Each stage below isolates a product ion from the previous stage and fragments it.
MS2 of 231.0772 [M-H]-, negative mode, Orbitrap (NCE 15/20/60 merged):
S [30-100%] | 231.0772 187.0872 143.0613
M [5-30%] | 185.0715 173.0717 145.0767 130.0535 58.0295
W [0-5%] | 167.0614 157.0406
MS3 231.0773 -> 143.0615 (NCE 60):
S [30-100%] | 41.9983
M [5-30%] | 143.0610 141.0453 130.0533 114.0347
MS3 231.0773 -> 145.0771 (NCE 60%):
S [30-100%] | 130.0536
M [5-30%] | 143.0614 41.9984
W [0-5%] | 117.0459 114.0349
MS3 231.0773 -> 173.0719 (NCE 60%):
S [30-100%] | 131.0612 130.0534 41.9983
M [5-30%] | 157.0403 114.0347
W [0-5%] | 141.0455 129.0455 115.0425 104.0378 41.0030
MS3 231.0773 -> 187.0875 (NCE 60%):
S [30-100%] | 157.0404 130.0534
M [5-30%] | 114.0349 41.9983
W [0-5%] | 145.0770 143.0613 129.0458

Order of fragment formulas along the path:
C12H11N2O3- -(C3H4O3)-> C9H7N2-
C12H11N2O3- -(C3H2O3)-> C9H9N2-
C12H11N2O3- -(C2H2O2)-> C10H9N2O-
C12H11N2O3- -(CO2)-> C11H11N2O-
formula	C12H12N2O3
smiles	n1(CC(=O)O)ccc2c(NC(C)=O)cccc21
